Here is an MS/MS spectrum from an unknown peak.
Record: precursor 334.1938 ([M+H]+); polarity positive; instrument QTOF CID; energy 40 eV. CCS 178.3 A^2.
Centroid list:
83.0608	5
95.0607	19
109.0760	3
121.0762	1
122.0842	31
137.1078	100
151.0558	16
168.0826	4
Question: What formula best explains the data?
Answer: C18H24FN3O2
Question: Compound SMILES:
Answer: CC(C)(C)c1n[nH]cc1CNCCc1cc(F)cc2c1OCOC2
